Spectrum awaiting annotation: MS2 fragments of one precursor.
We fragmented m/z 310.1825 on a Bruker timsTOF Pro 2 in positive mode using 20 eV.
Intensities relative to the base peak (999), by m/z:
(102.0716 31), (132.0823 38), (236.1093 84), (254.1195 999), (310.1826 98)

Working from [M+H]+: M = 310.1825 - 1.0073 = 309.1752 Da.
Formula: C17H24FNO3, +3.9 ppm, RDBE 6 (one of 18 candidates at 10 ppm).
Assign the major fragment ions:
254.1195 C13H17FNO3+, loss of butene (C4H8)
236.1093 C13H15FNO2+, loss of C4H10O
132.0823 C6H11FNO+, loss of C11H14O2
102.0716 C5H9FN+, loss of C12H16O3
Match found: C17H24FNO3 / CC(C)(C)c1ccccc1OCC(=O)N1CC(F)CC1CO
